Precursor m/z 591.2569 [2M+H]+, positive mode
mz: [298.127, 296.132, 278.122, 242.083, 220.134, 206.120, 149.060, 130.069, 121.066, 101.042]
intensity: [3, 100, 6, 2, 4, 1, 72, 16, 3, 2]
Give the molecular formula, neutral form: C15H21NO3S
Annotation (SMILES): C(=O)(c1cccc(OCC)c1)N1CCC(C)S(=O)CC1
Instrument: Bruker timsTOF Pro 2
Energy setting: 20/40/60 eV combined
CCS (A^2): 230.9
